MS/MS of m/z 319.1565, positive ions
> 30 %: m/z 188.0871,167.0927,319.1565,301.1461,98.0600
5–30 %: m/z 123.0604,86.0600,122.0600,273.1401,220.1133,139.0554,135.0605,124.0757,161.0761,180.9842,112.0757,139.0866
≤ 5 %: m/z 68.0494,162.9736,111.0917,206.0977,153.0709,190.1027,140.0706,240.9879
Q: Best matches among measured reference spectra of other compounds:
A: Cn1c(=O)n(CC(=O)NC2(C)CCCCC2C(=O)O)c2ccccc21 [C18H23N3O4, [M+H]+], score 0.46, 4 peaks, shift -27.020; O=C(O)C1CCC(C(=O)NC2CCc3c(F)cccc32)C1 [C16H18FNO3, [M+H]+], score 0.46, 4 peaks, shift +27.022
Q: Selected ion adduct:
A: [M+H]+
Q: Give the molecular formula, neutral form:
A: C16H19FN4O2
Q: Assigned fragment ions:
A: 301.1461 C16H18FN4O+, 167.0927 C7H11N4O+, 139.0554 C8H8FO+, 135.0605 C9H8F+, 123.0604 C8H8F+, 98.0600 C5H8NO+, 86.0600 C4H8NO+, 68.0494 C4H6N+
Q: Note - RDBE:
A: 9
Q: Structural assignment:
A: c1c(F)ccc(C(O)Cn2cc(CN3CCCC3=O)nn2)c1C
Q: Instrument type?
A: Orbitrap ID-X
Q: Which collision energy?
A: 20% (normalized)
